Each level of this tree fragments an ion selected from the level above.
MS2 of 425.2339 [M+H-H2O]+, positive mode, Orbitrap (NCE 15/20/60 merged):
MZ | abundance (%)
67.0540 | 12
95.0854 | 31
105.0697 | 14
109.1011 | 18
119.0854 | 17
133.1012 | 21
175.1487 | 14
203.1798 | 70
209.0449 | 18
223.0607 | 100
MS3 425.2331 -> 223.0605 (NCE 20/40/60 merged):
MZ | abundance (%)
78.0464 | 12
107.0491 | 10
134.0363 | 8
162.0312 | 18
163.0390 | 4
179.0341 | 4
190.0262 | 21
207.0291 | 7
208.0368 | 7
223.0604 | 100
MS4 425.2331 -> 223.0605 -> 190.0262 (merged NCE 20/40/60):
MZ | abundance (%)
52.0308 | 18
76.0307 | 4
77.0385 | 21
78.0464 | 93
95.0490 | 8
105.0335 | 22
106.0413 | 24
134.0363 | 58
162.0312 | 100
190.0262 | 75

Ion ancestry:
C26H33O5+ -(C15H22)-> C11H11O5+ -(CH5O)-> C10H6O4+
FORMULA	C26H34O6
NP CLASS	Shikimates and Phenylpropanoids; Coumarins
SMILES	COc1cc2ccc(=O)oc2c(OC)c1OCC1C(C)=CCC2C(C)(C)C(O)CCC12C
